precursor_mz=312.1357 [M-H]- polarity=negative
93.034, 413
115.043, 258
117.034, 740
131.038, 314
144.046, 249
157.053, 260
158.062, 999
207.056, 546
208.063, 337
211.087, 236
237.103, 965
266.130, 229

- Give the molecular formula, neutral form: C17H19N3O3
- Write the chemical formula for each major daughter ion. 237.103 C15H13N2O-; 158.062 C10H8NO-; 157.053 C10H7NO-; 144.046 C9H6NO-; 117.034 C8H5O-
- Sum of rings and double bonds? 10
- Predicted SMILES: CCn1cc(CN(C)Cc2c(C(=O)O)oc3ccccc23)cn1
- Instrument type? Bruker timsTOF Pro 2
- Energy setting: 40 eV
- CCS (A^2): 175.5
